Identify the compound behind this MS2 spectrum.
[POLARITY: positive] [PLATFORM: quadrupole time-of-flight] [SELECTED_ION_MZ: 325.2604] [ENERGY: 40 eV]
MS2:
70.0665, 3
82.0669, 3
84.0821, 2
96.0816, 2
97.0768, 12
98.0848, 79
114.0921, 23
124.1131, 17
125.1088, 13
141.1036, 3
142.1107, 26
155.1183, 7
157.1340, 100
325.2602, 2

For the [M+H]+ case the neutral comes to 325.2604 - 1.0073 = 324.2531 Da.
7 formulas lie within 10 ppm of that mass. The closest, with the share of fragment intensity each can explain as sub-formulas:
C10H32N10S -0.3 ppm, 63%
C17H32N4O2 +1.8 ppm, 100%
C10H29FN10O +6.6 ppm, 81%
C12H30F2N8 -9.3 ppm, 66%
C15H31F3N4 +9.4 ppm, 29%
Fragments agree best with C17H32N4O2, which has 4 rings plus double bonds and a +1.8 ppm error.
Fragments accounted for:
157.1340 C8H17N2O+, loss of C9H16N2O
142.1107 C7H14N2O+, loss of C10H19N2O
124.1131 C8H14N+, loss of C9H19N3O2
114.0921 C6H12NO+, loss of C11H21N3O
98.0848 C5H10N2+, loss of C12H23N2O2
Parts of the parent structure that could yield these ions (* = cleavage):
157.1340 *CN1CCN(CCOC)CC1
142.1107 *N1CCN(CCOC)CC1
124.1131 *C1CCN(C2CC2)CC1
Identified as COCCN1CCN(CC(=O)NC2CCN(C3CC3)CC2)CC1 (molecular formula C17H32N4O2).
